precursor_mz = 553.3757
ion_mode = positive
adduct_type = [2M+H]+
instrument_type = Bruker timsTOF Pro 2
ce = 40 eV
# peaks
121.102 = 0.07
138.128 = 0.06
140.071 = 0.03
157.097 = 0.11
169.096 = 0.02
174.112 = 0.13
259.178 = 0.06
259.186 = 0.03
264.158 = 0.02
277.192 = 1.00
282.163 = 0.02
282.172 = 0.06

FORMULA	C16H24N2O2
FRAGMENTS	277.192 C16H25N2O2+; 157.097 C7H13N2O2+; 121.102 C9H13+
RDBE	6
SMILES	O=C1CCC(CC(=O)NCC2CC3C=CC2CC3)CN1
